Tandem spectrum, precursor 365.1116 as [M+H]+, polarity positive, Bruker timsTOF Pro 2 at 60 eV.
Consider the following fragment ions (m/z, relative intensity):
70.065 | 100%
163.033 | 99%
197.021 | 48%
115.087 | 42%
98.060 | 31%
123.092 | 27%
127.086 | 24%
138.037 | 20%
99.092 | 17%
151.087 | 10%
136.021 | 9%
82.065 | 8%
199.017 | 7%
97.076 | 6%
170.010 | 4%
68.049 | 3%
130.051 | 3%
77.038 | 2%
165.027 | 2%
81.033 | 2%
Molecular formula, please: C16H20N4O2S2. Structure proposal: Cc1sc2ncnc(SCCC(=O)NC3CCCNC3=O)c2c1C.
